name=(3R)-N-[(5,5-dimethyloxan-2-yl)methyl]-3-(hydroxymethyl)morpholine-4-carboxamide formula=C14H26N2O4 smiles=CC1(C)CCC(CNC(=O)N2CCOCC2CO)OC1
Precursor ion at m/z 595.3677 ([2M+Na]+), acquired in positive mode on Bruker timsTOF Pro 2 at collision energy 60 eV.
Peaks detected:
<pre>
119.0461 = 3 C6H8NaO+
119.0502 = 10
140.0691 = 23 C5H11NNaO2+
291.1689 = 2 C14H24N2NaO3+
309.1789 = 100 C14H26N2NaO4+
</pre>
